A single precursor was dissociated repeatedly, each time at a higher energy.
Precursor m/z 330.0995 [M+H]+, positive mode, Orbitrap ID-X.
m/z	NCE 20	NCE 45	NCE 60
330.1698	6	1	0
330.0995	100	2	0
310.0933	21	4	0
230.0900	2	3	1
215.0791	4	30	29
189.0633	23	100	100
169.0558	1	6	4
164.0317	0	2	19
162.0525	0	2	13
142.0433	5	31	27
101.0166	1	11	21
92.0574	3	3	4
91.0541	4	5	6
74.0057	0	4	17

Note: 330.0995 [C13H15F3N5S+] is the top peak at low CE, replaced by 189.0633 [C8H8F3N2+] once the energy is high.
{"formula": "C13H14F3N5S", "smiles": "Cc1nsc(N2CCN(c3ccc(C(F)(F)F)cn3)CC2)n1"}
